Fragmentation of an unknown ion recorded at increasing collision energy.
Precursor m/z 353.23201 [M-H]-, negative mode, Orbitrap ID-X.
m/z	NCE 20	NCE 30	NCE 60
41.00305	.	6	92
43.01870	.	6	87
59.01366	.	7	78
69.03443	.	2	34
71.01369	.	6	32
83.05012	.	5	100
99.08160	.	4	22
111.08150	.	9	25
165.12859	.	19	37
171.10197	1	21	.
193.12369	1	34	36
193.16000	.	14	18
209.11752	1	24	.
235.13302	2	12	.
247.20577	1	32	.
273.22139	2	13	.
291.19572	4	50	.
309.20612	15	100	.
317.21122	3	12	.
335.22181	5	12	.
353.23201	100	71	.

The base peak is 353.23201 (C20H33O5-) when the collision energy is low and 83.05012 (C5H7O-) when it is high.
Fragment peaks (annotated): 335.22181 C20H31O4-, 317.21122 C20H29O3-, 309.20612 C18H29O4-, 291.19572 C18H27O3-, 273.22139 C19H29O-, 247.20577 C17H27O-, 235.13302 C14H19O3-, 209.11752 C12H17O3-
Which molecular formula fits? C20H34O5
Class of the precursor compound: Fatty Acyls / Eicosanoids
Proposed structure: CCCCCC(O)C=CC1C(O)CC(O)C1CC=CCCCC(=O)O
Exam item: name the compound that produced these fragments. (Z)-7-[(1R,3R,5S)-3,5-dihydroxy-2-[(E,3S)-3-hydroxyoct-1-enyl]cyclopentyl]hept-5-enoic acid
What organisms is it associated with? Larix sibirica, Homo sapiens, Allium sativum, Allium cepa, among others
